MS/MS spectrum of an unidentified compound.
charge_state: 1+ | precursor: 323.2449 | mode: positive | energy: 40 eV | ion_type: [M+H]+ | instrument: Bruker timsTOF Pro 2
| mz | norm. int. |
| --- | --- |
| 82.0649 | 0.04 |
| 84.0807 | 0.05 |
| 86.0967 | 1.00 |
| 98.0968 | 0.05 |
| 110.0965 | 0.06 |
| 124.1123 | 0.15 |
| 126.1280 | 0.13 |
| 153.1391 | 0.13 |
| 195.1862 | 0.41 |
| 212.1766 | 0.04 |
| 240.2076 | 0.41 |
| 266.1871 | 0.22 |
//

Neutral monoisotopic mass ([M+H]+): 323.2449 - 1.0073 = 322.2376 Da
Exam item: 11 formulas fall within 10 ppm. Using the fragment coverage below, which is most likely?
C10H30N10S +0.2 ppm, 66%
C17H30N4O2 +2.3 ppm, 98%
C12H28F2N8 -8.9 ppm, 73%
C15H29F3N4 +9.9 ppm, 73%
Fragment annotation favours C17H30N4O2, with a +2.3 ppm error and RDBE of 5.
Reading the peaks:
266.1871 C14H24N3O2+, loss of C3H7N
240.2076 C13H26N3O+, loss of C4H5NO
195.1862 C12H23N2+, loss of C5H8N2O2
153.1391 C9H17N2+, loss of C8H14N2O2
126.1280 C8H16N+, loss of C9H15N3O2
124.1123 C8H14N+, loss of C9H17N3O2
86.0967 C5H12N+, loss of C12H19N3O2
Bond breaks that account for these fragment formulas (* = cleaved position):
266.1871 *C(=O)NC(=O)C(C)N1CCC2CCC(C1)N2C(C)C
240.2076 *NC(=O)C(C)N1CCC2CCC(C1)N2C(C)C
195.1862 *C(C)N1CCC2CCC(C1)N2C(C)C
Structure: CC(C(=O)NC(=O)NC1CC1)N1CCC2CCC(C1)N2C(C)C (C17H30N4O2).
